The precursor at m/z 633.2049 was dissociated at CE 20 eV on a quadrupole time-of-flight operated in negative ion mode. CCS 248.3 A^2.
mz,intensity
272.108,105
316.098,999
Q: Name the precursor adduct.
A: [2M-H]-
Q: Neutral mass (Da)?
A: 317.1063
Q: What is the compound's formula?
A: C17H16FNO4
Q: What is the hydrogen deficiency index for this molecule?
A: 10
